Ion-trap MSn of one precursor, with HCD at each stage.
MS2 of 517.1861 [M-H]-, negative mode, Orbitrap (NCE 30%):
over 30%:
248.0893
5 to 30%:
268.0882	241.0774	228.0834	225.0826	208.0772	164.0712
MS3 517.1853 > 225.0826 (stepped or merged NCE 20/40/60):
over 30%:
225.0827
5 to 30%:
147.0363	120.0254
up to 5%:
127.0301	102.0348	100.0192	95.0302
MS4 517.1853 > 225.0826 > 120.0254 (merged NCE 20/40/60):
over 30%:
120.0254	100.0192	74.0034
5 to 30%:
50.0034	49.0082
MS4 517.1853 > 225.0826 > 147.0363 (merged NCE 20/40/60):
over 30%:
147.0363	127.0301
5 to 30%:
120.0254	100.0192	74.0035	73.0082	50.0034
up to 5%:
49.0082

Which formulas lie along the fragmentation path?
C26H25F4N4O3- -(C12H15F3N2O3)-> C14H10FN2- -(C7H7N)-> C7H3FN-
C26H25F4N4O3- -(C12H15F3N2O3)-> C14H10FN2- -(C6H6)-> C8H4FN2-
Formula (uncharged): C26H26F4N4O3
Which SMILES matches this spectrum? NC(=O)C(CC1CC1)C(CCC(F)(F)F)C(=O)NC1N=C(c2ccccc2)c2cccc(F)c2NC1=O
